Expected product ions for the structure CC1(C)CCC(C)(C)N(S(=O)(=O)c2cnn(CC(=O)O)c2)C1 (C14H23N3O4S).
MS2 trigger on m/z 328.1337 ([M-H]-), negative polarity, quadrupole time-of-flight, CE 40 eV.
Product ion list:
Product m/z | RA
204.1071 | 100
142.9925 | 97
63.9632 | 15
79.0302 | 11
64.9711 | 9
257.1331 | 6
284.1465 | 3
193.1705 | 3
Ion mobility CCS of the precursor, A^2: 176.2
